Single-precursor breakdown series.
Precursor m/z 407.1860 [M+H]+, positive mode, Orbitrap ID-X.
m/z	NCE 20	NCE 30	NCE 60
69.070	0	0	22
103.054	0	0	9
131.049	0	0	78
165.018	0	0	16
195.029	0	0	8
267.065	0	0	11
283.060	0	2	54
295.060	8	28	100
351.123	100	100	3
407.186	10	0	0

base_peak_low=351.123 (C21H19O5+); base_peak_high=295.060 (C17H11O5+)
- Fragmentation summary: 351.123 C21H19O5+, 295.060 C17H11O5+, 283.060 C16H11O5+, 267.065 C16H11O4+, 69.070 C5H9+
- Suggest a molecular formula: C25H26O5
- What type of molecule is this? Isoflav-2-enes
- Which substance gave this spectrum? isolupalbigenin
- What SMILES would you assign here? CC(C)=CCc1cc(-c2coc3c(CC=C(C)C)c(O)cc(O)c3c2=O)ccc1O
- Anyone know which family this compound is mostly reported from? Fabaceae
